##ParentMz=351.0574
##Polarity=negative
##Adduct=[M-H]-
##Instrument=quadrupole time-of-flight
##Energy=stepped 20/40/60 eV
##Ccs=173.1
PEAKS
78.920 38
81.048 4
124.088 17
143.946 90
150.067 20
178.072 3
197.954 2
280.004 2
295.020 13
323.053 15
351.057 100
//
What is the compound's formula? C13H17BrN6O
Structural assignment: CCn1cc(Br)cc1C(=O)NC1CNCC1n1ccnn1
